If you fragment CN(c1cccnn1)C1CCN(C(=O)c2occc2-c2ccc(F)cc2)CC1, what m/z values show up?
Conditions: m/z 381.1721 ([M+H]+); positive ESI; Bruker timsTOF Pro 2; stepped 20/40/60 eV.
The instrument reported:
peak_mz = { 189.0355,381.1732,133.0454,219.1248,272.1092,161.0407,110.0717 };
I = { 1.00,0.45,0.25,0.11,0.08,0.08,0.07 };
ion = ["C11H6FO2+","C21H22FN4O2+","C9H6F+","","C16H15FNO2+","C10H6FO+","C5H8N3+"]
